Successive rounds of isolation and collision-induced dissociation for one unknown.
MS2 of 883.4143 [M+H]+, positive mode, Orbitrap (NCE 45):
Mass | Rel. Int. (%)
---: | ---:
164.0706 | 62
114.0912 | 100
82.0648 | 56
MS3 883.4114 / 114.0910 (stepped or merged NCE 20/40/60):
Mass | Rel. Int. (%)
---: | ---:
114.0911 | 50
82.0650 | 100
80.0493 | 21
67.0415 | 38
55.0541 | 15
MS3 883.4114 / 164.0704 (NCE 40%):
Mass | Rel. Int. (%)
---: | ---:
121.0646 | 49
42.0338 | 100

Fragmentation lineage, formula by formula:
C49H55N8O8+, minus C43H43N7O7 gives C6H12NO+
C49H55N8O8+, minus C40H45N7O6 gives C9H10NO2+
Question: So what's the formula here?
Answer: C49H54N8O8
Question: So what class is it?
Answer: Organoheterocyclic compounds / Naphthopyrans
Question: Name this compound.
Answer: Velpatasvir
Question: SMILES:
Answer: COCC1CC(c2ncc(-c3ccc4c(c3)COc3cc5c(ccc6[nH]c(C7CCC(C)N7C(=O)C(NC(=O)OC)C(C)C)nc65)cc3-4)[nH]2)N(C(=O)C(NC(=O)OC)c2ccccc2)C1
